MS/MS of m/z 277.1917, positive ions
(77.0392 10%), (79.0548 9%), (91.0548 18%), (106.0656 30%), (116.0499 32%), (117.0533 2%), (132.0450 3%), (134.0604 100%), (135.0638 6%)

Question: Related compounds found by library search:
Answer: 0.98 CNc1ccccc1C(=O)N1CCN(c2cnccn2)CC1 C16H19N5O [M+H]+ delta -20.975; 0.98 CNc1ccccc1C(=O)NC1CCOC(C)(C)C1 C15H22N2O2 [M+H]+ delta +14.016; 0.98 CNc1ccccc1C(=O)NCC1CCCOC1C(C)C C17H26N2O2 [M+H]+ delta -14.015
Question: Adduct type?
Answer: [M+H]+
Question: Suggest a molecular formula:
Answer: C16H24N2O2
Question: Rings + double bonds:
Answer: 6
Question: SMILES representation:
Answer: CNc1ccccc1C(=O)NC1CC(C)(OC)C1(C)C
Question: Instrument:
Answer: Bruker timsTOF Pro 2
Question: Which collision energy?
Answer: 40 eV
Question: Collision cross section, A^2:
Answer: 172.2
